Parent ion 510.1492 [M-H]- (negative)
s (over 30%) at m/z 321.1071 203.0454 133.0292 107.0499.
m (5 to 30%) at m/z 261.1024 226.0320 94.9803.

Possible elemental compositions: C29H25N3O4S (-0.2 ppm), C24H23ClF5N5 (+0.5 ppm), C29H23ClFN5O (-2.0 ppm), C22H29ClF3NO7 (-3.9 ppm), C16H29F3N3O10P (+4.3 ppm); 203 CHNOPSFCl formulas within 5 ppm. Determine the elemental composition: C29H25N3O4S. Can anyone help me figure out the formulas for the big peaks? 321.1071 C19H17N2OS-, 133.0292 C8H5O2-, 107.0499 C7H7O-. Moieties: amide, benzene ring, thiazole. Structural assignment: Cc1ccccc1C(=O)N1CCc2cc(-c3nc(NC(=O)Cc4ccc5c(c4)OCO5)sc3C)ccc21. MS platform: Orbitrap ID-X. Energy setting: NCE 60.
